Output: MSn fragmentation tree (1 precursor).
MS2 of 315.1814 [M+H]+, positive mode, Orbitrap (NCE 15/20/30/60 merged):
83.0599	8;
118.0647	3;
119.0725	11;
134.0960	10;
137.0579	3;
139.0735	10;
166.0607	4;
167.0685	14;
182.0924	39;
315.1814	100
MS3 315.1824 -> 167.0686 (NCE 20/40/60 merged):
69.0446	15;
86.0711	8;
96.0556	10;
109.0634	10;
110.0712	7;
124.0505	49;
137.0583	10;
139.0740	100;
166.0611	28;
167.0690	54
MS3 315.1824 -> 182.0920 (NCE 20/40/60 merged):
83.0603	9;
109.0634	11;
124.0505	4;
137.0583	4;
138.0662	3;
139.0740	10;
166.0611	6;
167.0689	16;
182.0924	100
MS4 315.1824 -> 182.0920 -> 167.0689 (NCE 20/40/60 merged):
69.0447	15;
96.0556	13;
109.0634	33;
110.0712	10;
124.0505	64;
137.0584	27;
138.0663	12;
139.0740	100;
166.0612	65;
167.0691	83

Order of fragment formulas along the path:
C17H23N4O2+ -(C10H14N)-> C7H9N3O2+
C17H23N4O2+ -(C9H11N)-> C8H12N3O2+ -(CH3)-> C7H9N3O2+
Composition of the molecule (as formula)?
C17H22N4O2
Give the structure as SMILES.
COc1cc(OC)nc(N2CCN(c3cccc(C)c3)CC2)n1
